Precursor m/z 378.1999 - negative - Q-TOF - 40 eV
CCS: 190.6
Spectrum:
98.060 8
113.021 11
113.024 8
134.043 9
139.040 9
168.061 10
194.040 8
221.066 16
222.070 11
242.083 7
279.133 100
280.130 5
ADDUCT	[M-H]-
FORMULA	C20H27F2N3O2
SMILES	CC(C)CNC(=O)N1CCCC(C(=O)N2CCc3c(F)cc(F)cc3C2)C1
NAME	3-(5,7-difluoro-1,2,3,4-tetrahydroisoquinoline-2-carbonyl)-N-(2-methylpropyl)piperidine-1-carboxamide
